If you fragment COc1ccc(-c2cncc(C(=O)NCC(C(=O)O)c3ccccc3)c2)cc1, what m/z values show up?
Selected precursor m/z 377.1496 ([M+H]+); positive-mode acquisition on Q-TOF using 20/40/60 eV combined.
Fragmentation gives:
# m/z	Relative	label
170.0600	0.11	C11H8NO+
184.0759	0.28	C12H10NO+
185.0837	0.58	C12H11NO+
198.0798	0.09	C12H10N2O+
212.0706	0.08	C13H10NO2+
229.0974	0.06	C13H13N2O2+
241.0974	0.43	C14H13N2O2+
377.1502	1.00	C22H21N2O4+
Ion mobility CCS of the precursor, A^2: 198.5
